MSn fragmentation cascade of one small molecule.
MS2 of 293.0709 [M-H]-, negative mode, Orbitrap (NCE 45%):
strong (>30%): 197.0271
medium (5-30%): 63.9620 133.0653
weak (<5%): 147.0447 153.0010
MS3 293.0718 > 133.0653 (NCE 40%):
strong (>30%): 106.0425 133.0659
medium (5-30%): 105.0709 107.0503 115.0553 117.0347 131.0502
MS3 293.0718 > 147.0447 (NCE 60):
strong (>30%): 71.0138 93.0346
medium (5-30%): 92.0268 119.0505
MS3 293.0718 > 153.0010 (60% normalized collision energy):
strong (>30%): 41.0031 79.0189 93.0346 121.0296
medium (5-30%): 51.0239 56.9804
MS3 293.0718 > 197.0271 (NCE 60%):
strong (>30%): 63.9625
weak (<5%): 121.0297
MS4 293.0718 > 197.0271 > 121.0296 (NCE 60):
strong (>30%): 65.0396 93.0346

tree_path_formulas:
C12H13N4O3S- -(C3H4N4O2S)-> C9H9O-
C12H13N4O3S- -(C5H8N4O)-> C7H5O2S-
C12H13N4O3S- -(C3H4N4)-> C9H9O3S-
Which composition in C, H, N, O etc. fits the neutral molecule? C12H14N4O3S
What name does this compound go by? N-(1-methyl-1H-1,2,3-triazol-5-yl)-3,4-dihydro-2H-1-benzopyran-6-sulfonamide
Structure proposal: Cn1nncc1NS(=O)(=O)c1ccc2c(c1)CCCO2
